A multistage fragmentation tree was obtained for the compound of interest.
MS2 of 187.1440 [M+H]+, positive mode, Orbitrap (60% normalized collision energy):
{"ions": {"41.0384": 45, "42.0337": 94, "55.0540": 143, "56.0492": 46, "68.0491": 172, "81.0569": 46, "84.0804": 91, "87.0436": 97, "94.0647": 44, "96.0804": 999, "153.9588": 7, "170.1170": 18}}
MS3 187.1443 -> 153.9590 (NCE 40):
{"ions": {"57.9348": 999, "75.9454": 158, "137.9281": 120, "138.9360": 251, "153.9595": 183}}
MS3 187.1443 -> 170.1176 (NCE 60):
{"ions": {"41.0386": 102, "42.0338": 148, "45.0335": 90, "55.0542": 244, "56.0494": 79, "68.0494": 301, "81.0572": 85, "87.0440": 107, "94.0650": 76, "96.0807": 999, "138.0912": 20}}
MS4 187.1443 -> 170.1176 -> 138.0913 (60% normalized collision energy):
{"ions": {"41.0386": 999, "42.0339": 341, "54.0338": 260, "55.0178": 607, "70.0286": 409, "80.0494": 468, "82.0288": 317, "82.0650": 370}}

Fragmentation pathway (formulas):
C9H19N2O2+ -(H3N)-> C9H16NO2+ -(CH4O)-> C8H12NO+
1. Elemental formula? C9H18N2O2
2. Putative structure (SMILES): COC(=O)CCN1CCCC(N)C1
